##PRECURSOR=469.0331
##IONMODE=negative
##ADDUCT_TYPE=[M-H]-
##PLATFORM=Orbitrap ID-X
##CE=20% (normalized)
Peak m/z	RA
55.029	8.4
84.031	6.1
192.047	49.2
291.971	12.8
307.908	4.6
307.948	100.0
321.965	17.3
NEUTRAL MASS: 470.0412
FORMULA: C21H19BrN4O2S
FRAGMENTS: 321.965 C12H9BrN3OS-; 307.948 C11H7BrN3OS-
SMILES: CC(NC(=O)CSc1nnc(-c2cc3cc(Br)ccc3o2)n1C)c1ccccc1
